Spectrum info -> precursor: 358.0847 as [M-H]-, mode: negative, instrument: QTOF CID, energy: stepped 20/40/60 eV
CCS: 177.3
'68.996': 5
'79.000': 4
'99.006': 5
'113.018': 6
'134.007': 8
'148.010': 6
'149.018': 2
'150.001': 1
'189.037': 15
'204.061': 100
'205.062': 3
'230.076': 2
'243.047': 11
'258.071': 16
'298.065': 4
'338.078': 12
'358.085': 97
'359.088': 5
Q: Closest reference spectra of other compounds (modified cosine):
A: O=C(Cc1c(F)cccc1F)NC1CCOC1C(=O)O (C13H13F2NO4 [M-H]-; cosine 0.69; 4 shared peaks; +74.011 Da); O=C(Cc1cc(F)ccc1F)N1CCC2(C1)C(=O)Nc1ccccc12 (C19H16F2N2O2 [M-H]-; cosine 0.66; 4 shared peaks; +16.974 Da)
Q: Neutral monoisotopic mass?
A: 359.0915
Q: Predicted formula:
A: C15H16F3N3O2S
Q: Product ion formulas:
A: 338.078 C15H14F2N3O2S-, 298.065 C15H12N3O2S-, 258.071 C13H12N3OS-, 204.061 C10H10N3S-, 134.007 C7H4NS-, 113.018 C4H5N2S-, 79.000 C2HF2O-, 68.996 CF3-
Q: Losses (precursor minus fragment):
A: FH (hydrogen fluoride) to 338.078
Q: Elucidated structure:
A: C(C)(OCC(F)(F)F)C(=O)Nc1ccccc1Sc1nccn1C
Q: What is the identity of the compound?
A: N-{2-[(1-methyl-1H-imidazol-2-yl)sulfanyl]phenyl}-2-(2,2,2-trifluoroethoxy)propanamide
